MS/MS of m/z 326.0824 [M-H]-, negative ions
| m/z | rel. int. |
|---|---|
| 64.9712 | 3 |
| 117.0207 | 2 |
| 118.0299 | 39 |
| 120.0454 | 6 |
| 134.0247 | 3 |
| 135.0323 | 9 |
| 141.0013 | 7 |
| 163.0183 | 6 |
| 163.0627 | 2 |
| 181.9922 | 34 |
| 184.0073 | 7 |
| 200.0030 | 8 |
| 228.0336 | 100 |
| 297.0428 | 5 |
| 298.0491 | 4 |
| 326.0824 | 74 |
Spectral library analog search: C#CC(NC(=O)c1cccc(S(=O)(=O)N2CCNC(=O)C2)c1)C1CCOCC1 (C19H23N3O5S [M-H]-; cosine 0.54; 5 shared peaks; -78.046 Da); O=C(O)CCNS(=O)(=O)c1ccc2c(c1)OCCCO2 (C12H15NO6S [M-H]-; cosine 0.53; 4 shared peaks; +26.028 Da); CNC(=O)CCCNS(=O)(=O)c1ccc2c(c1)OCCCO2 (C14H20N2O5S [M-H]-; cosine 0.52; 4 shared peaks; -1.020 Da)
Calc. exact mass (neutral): 327.0889
Formula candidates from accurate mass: C12H15FN5O3P (+0.1 ppm), C13H17N3O5S (+2.4 ppm), C8H15F2N7O3S (-8.7 ppm), C10H19Cl2N5O3 (+9.7 ppm); 67 CHNOPSFCl formulas within 10 ppm
Proposed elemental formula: C13H17N3O5S
Assigned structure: c1(S(=O)(=O)N2CCNC(=O)C2)cccc(C(=O)NOCC)c1
Instrument: Bruker timsTOF Pro 2
Which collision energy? stepped 20/40/60 eV
CCS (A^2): 175.9
